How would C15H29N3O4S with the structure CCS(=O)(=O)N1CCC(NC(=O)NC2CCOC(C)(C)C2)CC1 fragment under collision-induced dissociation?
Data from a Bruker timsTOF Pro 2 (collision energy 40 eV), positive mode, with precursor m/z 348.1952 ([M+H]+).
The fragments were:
[74.0613,9]
[83.0740,2]
[83.0865,2]
[84.0818,31]
[95.0865,21]
[112.1131,5]
[113.0969,4]
[122.0281,42]
[127.0876,3]
[148.0433,2]
[176.0750,100]
[193.1013,15]
[219.0809,19]
